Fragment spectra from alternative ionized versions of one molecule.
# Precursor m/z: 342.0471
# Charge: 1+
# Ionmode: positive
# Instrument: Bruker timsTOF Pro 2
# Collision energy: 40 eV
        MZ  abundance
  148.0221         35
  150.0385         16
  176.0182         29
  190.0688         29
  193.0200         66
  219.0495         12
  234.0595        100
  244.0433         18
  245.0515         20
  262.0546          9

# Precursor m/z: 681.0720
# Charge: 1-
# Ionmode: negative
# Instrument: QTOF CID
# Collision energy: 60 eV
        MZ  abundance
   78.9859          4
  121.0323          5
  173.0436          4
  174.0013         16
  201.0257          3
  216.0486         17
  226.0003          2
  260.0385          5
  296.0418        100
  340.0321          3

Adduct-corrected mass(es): 341.0398 from 342.0471 as [M+H]+, 341.0396 from 681.0720 as [2M-H]-.
1. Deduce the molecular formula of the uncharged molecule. C14H15NO5S2
2. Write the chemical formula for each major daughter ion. from the [M+H]+ precursor, 244.0433 C13H10NO2S+, 234.0595 C12H12NO2S+, 193.0200 C9H7NO2S+, 190.0688 C11H12NS+, 148.0221 C8H6NS+
3. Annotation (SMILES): CC(C)(C(=O)Nc1ccc2sc(C(=O)O)cc2c1)S(C)(=O)=O
